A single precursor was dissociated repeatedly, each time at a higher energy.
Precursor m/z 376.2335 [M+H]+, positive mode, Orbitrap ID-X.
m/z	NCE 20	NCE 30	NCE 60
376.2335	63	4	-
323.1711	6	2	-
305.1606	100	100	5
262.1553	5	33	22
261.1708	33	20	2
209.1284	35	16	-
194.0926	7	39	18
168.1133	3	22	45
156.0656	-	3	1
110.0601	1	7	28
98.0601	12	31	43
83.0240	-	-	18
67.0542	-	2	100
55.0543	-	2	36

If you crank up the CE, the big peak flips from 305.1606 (C15H21N4O3+) to 67.0542 (C5H7+).
Annotated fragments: 305.1606 C15H21N4O3+; 262.1553 C14H20N3O2+; 261.1708 C14H21N4O+; 209.1284 C11H17N2O2+; 194.0926 C9H12N3O2+; 168.1133 C8H14N3O+; 110.0601 C6H8NO+; 98.0601 C5H8NO+
Chemical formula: C19H29N5O3
SMILES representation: Cc1noc(C2CCN(C(=O)C3CCN(C(=O)N4CCCC4)CC3)CC2)n1
